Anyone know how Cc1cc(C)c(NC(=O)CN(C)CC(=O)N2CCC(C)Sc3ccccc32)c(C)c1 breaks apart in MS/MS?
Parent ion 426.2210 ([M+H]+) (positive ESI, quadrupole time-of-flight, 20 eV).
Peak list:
426.222=100.0% C24H32N3O2S+
263.122=86.2% C14H19N2OS+
219.150=31.0% C13H19N2O+
265.119=6.3%
CCS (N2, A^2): 203.1
